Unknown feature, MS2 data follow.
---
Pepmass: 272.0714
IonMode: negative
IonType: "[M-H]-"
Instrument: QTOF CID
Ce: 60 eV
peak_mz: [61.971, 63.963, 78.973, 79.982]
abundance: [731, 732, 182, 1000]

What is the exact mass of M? 273.0783. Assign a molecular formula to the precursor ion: C10H14N3O4S-. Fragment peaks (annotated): 79.982 H2NO2S-, 78.973 HNO2S-, 63.963 O2S-, 61.971 NOS-. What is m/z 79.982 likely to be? H2NO2S-. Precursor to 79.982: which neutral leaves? C10H12N2O2. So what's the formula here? C10H15N3O4S. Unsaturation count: 5. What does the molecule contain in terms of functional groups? amide; methoxy; sulfonamide; pyridine. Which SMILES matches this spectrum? COc1ncccc1C(=O)NCC(C)S(N)(=O)=O.
